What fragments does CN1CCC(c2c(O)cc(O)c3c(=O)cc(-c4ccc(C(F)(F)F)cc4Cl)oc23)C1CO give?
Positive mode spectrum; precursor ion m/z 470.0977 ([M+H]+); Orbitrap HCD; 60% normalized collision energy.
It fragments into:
# TALL [30-100%]
44.0494
# MEDIUM [5-30%]
70.0648; 96.0804; 409.0452
